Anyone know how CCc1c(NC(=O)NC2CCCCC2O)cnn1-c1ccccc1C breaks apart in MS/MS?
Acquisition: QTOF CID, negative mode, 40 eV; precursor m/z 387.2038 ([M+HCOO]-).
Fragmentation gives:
140.071 100 C7H10NO2-
144.070 20
173.108 10 C11H13N2-
200.119 23 C12H14N3-
